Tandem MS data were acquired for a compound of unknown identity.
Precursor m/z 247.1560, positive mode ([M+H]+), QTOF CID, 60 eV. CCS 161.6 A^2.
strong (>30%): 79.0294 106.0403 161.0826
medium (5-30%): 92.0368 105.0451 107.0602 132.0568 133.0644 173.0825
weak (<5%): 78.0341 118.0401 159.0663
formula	C13H18N4O
smiles	CCc1nc(C#N)cc(N2CCC(OC)CC2)n1
